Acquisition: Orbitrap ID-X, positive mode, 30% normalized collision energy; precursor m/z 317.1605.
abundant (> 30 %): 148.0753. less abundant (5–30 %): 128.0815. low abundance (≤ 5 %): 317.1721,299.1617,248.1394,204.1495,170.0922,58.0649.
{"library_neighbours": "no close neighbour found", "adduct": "[M+H]+", "formula": "C16H20N4O3", "fragments": "170.0922 C7H12N3O2+, 148.0753 C9H10NO+, 128.0815 C5H10N3O+", "smiles": "CC(=O)NC(C)(C)c1noc(C2NCCOc3ccccc32)n1"}
